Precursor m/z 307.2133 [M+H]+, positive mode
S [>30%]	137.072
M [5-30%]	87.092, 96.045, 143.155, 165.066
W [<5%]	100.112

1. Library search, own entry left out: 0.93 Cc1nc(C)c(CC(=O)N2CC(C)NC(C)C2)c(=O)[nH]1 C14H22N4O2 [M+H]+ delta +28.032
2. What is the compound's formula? C16H26N4O2
3. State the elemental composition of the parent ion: C16H27N4O2+
4. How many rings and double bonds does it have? 6
5. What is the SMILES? Cc1nc(C)c(CC(=O)N2CCN(CC(C)C)CC2)c(=O)[nH]1
6. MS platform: Bruker timsTOF Pro 2
7. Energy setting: 40 eV
8. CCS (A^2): 170.6
